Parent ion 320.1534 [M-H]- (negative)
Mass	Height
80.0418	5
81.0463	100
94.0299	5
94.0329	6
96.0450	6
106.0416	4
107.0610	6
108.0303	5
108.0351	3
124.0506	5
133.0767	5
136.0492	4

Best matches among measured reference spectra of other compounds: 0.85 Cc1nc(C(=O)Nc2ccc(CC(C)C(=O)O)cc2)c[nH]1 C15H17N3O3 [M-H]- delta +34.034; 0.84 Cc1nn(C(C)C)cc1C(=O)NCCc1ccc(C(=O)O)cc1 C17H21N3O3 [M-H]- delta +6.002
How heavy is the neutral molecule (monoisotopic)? 321.1601
Give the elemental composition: C15H20FN5O2
Assign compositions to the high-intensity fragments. 133.0767 C8H9N2-; 124.0506 C5H6N3O-; 107.0610 C6H7N2-; 106.0416 C5H4N3-; 96.0450 C5H6NO-; 94.0299 C5H4NO-; 81.0463 C4H5N2-
Double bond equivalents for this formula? 8
Structural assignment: n1c(C(=O)NCC2CC(F)CN2Cc2cc(C)no2)c[nH]c1C
Instrument: Bruker timsTOF Pro 2
Collision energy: 60 eV
CCS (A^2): 174.5
